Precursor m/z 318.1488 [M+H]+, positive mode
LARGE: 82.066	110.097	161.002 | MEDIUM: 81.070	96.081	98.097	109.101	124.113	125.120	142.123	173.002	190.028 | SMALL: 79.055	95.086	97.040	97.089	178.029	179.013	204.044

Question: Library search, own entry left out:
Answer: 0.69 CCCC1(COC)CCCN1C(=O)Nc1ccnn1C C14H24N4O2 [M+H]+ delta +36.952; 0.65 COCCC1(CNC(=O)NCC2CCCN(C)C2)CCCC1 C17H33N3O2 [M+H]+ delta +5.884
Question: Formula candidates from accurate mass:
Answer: C13H23N3O4S (+1.9 ppm), C14H19N7S (-2.3 ppm), C19H18F3N (+7.5 ppm); 42 CHNOPSFCl formulas within 10 ppm
Question: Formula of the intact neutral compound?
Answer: C13H23N3O4S
Question: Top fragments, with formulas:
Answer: 173.002 C5H5N2O3S+, 161.002 C4H5N2O3S+, 125.120 C8H15N+, 110.097 C7H12N+, 82.066 C5H8N+
Question: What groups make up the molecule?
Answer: methoxy, sulfonamide
Question: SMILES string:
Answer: COCCC1CCCCN(S(=O)(=O)c2c(N)noc2C)C1
Question: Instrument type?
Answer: Bruker timsTOF Pro 2
Question: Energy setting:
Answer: 40 eV
Question: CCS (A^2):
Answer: 164.5
